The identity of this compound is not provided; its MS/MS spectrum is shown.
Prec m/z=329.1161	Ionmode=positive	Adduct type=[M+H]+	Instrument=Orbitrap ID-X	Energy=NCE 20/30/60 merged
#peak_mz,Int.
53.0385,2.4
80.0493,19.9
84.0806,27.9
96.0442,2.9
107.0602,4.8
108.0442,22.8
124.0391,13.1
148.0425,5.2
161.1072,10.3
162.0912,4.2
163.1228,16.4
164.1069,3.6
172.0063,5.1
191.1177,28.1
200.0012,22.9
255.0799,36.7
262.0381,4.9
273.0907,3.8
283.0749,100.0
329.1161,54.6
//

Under [M+H]+, neutral M equals 329.1161 - 1.0073 = 328.1088 Da.
Mass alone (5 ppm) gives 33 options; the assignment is C14H20N2O5S, error -1.4 ppm, RDBE 6.
Peak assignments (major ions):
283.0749 C12H15N2O4S+, loss of ethanol (C2H6O)
255.0799 C11H15N2O3S+, loss of C3H6O2
200.0012 C7H6NO4S+, loss of C7H15NO
108.0442 C6H6NO+, loss of C8H15NO4S
84.0806 C5H10N+, loss of C9H11NO5S; tetrahydropyridinium (piperidine type)
Each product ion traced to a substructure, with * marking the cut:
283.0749 *C(=O)Cn1cc(S(=O)(=O)N2CCCCC2)ccc1=O
255.0799 *Cn1cc(S(=O)(=O)N2CCCCC2)ccc1=O
200.0012 *C(=O)Cn1cc(S(*)(=O)=O)ccc1=O
108.0442 *Cn1cc(*)ccc1=O
Assigned: ETHYL 2-[2-OXO-5-(PIPERIDINE-1-SULFONYL)-1,2-DIHYDROPYRIDIN-1-YL]ACETATE / C14H20N2O5S / CCOC(=O)Cn1cc(S(=O)(=O)N2CCCCC2)ccc1=O
